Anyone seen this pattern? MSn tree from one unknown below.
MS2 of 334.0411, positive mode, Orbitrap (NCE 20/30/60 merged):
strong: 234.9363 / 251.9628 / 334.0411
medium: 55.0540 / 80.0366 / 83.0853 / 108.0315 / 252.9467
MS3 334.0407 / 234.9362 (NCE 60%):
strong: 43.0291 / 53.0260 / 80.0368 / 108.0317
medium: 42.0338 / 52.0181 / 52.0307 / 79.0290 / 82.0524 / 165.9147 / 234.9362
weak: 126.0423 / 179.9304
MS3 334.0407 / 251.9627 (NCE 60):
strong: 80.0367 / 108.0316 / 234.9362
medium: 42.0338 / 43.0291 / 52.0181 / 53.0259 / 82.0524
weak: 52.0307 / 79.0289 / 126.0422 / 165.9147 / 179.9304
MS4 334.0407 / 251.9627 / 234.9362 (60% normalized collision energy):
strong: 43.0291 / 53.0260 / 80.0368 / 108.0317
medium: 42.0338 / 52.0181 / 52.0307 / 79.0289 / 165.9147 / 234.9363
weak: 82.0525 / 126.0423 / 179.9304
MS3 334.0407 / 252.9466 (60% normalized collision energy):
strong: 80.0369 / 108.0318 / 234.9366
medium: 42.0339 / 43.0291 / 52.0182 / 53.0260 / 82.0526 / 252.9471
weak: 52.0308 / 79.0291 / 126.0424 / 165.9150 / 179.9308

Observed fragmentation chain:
C11H17IN3O+, minus C6H13N gives C5H4IN2O+
C11H17IN3O+, minus C6H10 gives C5H7IN3O+, minus H3N gives C5H4IN2O+
Adduct: [M+H]+
Formula: C11H16IN3O
Smiles: Cn1cc(I)c(C(=O)NC2CCCCC2)n1
Name: N-cyclohexyl-4-iodo-1-methyl-1H-pyrazole-3-carboxamide
